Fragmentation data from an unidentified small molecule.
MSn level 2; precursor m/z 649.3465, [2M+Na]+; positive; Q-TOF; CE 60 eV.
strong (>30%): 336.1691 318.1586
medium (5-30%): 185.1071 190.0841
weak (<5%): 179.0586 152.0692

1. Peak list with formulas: 336.1691 C18H23N3NaO2+; 318.1586 C18H21N3NaO+; 185.1071 C12H13N2+
2. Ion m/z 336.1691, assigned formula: C18H23N3NaO2+
3. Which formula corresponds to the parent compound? C18H23N3O2
4. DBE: 9
5. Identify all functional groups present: amide, benzene ring, indole, piperidine
6. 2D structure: CCC(=O)N1CCCCC1C(=O)Nc1ccc2[nH]c(C)cc2c1
